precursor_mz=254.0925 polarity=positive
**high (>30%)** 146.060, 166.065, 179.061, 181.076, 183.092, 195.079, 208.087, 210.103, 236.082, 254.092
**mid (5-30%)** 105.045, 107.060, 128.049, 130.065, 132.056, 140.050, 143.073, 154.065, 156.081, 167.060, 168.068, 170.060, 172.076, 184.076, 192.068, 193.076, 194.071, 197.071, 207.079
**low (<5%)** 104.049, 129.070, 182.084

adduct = [M+H]+
formula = C14H11N3O2
fragments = 236.082 C14H10N3O+, 210.103 C13H12N3+, 208.087 C13H10N3+, 193.076 C13H9N2+, 179.061 C12H7N2+
smiles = c1ccccc1-c1ccnc2c1c(C(=O)O)nn2C
instrument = Orbitrap ID-X
collision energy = NCE 45%
